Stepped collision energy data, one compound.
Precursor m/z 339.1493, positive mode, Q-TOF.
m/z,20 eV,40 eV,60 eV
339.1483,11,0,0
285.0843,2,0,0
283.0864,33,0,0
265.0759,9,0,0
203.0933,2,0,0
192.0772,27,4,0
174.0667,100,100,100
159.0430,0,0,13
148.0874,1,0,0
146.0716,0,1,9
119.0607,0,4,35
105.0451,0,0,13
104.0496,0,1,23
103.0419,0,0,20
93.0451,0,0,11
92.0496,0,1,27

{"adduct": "[M+H]+", "fragments": "283.0864 C11H15N4O3S+; 174.0667 C9H8N3O+; 93.0451 C5H5N2+", "formula": "C15H22N4O3S", "smiles": "Cn1ncc(C(=O)NCCS(=O)(=O)C(C)(C)C)c1-n1cccc1", "name": "1-methyl-N-[2-(2-methylpropane-2-sulfonyl)ethyl]-5-(1H-pyrrol-1-yl)-1H-pyrazole-4-carboxamide"}
